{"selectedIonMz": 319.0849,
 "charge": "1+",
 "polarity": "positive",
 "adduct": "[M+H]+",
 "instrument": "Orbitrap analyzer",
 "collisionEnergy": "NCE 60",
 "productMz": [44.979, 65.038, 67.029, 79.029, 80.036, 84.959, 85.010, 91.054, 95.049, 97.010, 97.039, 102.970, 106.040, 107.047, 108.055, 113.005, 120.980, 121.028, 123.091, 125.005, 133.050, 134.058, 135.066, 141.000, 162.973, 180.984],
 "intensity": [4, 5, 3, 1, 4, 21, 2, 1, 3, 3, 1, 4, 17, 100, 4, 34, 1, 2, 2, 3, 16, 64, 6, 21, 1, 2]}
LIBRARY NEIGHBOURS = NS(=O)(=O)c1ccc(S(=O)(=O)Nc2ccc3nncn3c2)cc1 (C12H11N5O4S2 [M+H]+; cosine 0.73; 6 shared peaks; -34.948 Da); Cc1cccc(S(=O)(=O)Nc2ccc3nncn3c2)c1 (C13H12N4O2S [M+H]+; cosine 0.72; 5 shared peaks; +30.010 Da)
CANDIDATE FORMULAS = C11H18ClF3N2OS (-1.3 ppm), C11H20F2O4S2 (+1.6 ppm), C14H17ClF2N2S (+2.3 ppm), C14H14N4O3S (-3.3 ppm), C10H16F2O9 (+4.4 ppm); 34 CHNOPSFCl formulas within 5 ppm
FORMULA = C14H14N4O3S
RDBE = 10
SMILES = CCOc1ccccc1S(=O)(=O)Nc1cnc2ccnn2c1
